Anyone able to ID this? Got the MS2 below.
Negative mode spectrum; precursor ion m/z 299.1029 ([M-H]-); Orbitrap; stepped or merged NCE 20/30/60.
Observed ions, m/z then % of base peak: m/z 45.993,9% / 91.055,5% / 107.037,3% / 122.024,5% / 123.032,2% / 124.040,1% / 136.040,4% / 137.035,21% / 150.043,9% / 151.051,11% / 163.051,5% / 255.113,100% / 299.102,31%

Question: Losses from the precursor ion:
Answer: CO2 (carbon dioxide) to 255.113
Question: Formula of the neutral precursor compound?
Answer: C16H16N2O4
Question: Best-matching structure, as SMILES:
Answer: O=C(O)c1cc([N+](=O)[O-])ccc1NCCCc1ccccc1
Question: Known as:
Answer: NPPB
